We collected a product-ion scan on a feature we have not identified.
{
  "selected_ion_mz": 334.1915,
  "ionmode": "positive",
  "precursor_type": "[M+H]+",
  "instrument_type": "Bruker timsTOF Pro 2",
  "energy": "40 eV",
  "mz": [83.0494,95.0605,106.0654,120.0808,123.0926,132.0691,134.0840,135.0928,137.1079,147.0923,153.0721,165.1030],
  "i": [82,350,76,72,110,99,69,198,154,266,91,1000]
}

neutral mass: 333.1853
precursor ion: C18H25FN3O2+
fragments: 153.0721 C9H10FO+, 137.1079 C8H13N2+, 106.0654 C7H8N+, 95.0605 C5H7N2+, 83.0494 C5H7O+
formula: C18H24FN3O2
rdbe: 8
groups: methoxy; secondary amine; benzene ring; pyrazole; aryl fluoride
smiles: COc1ccc(CCNCC2CCOC2c2cnn(C)c2)cc1F
